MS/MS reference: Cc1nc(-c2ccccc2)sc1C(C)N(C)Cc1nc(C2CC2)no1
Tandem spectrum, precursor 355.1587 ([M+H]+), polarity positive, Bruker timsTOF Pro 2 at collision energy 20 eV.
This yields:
176.053=351, 180.113=77, 202.069=1000, 355.159=77
Ion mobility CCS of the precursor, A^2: 182.1
